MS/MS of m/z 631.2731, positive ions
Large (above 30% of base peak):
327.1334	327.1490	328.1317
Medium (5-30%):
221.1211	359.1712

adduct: [2M+Na]+
neutral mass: 304.1423
formula: C16H20N2O4
instrument: Bruker timsTOF Pro 2
collision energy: 40 eV
ccs: 239.0
